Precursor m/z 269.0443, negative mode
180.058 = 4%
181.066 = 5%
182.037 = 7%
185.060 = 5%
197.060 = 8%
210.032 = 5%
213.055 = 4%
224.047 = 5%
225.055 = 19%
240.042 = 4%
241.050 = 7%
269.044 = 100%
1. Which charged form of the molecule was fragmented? [M-H]-
2. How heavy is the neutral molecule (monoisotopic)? 270.0528
3. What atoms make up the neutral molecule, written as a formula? C15H10O5
4. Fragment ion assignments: 241.050 C14H9O4-, 225.055 C14H9O3-, 224.047 C14H8O3-, 210.032 C13H6O3-, 197.060 C13H9O2-, 185.060 C12H9O2-, 182.037 C12H6O2-, 181.066 C13H9O-
5. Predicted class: Anthracenes / Anthraquinones
6. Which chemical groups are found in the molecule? ketone, phenol, benzene ring
7. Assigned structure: Cc1cc(O)c2c(c1)C(=O)c1cc(O)cc(O)c1C2=O
8. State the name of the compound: emodin
9. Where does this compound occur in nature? Senna alata, Cassia javanica and others
10. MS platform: Orbitrap ID-X
11. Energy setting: stepped or merged NCE 20/60
